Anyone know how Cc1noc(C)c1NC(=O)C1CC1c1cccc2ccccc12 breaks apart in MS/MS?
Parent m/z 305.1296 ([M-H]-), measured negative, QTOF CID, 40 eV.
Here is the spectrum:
large (>30%): 123.0207 [C5H3N2O2-] 138.0434 [C6H6N2O2-] 220.0779
medium (5-30%): 96.0334 [C4H4N2O-] 98.0244 109.0414 [C5H5N2O-] 110.0470 [C5H6N2O-] 111.0570 [C5H7N2O-] 123.0326 [C6H5NO2-] 139.0523 [C6H7N2O2-] 141.0725 [C11H9-] 165.0702 [C13H9-] 167.0875 [C13H11-] 193.0678 [C14H9O-] 207.0677 249.0790
Collision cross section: 178.1
